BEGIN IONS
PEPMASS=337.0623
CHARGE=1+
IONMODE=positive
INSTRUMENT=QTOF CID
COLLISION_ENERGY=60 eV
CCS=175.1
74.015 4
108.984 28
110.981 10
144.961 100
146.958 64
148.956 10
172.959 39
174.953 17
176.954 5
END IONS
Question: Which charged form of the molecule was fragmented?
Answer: [M+H]+
Question: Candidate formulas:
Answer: C15H14Cl2N4O (+1.7 ppm), C13H18ClFN2OS2 (+5.1 ppm), C12H18FN2O2PS2 (+5.6 ppm), C8H11Cl2FN10 (+6.2 ppm), C8H21N2O6PS2 (-8.5 ppm); 116 CHNOPSFCl formulas within 10 ppm
Question: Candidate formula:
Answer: C15H14Cl2N4O
Question: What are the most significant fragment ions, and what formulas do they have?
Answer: 144.961 C6H3Cl2+, 108.984 C6H2Cl+, 74.015 C6H2+
Question: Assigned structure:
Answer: O=C(c1cc(Cl)cc(Cl)c1)N1CCN(c2ncccn2)CC1
